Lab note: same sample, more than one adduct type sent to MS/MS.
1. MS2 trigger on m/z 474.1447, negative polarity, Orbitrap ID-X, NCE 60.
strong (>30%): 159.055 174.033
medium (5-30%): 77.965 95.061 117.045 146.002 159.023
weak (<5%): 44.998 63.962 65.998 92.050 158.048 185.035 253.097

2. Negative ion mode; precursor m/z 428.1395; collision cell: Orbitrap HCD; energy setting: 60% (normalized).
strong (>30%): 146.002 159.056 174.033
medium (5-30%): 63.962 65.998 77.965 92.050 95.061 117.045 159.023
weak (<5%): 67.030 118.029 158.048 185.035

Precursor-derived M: 429.1465 from 474.1447 as [M+HCOO]-, 429.1468 from 428.1395 as [M-H]-.
What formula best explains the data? C20H23N5O4S
Peak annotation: from the [M+HCOO]- precursor, 95.061 C5H7N2-, 92.050 C6H6N-, 77.965 NO2S-, 65.998 C3NO-, 63.962 O2S-
Deduced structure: c1ccc(NC(=O)C2CCN(S(=O)(=O)c3cn(CC)cn3)CC2)cc1-c1ccno1
Exam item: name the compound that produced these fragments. 1-[(1-ETHYL-1H-IMIDAZOL-4-YL)SULFONYL]-N-[3-(1,2-OXAZOL-5-YL)PHENYL]PIPERIDINE-4-CARBOXAMIDE
